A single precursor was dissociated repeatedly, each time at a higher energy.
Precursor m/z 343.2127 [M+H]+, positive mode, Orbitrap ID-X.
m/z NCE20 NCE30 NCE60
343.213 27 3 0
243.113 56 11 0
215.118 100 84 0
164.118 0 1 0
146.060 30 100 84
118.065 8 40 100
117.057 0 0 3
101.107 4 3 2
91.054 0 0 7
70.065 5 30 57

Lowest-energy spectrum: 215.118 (C13H15N2O+) on top. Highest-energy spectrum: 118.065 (C8H8N+) on top.
Main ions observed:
243.113 C14H15N2O2+; 215.118 C13H15N2O+; 146.060 C9H8NO+; 118.065 C8H8N+; 70.065 C4H8N+
So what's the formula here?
C19H26N4O2
What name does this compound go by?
rac-1-methyl-4-{1-[(1R,2R)-2-(pyridin-4-yl)cyclopropanecarbonyl]pyrrolidine-2-carbonyl}piperazine
Candidate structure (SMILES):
CN1CCN(C(=O)C2CCCN2C(=O)C2CC2c2ccncc2)CC1
